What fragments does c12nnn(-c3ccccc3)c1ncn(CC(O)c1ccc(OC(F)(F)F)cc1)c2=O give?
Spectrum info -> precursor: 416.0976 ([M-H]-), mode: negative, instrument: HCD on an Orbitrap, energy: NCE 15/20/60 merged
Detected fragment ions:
84.9907		96
117.0461		26
155.0492		30
184.0519		16
212.0571		100
226.0729		34
358.0805		91
386.0867		70
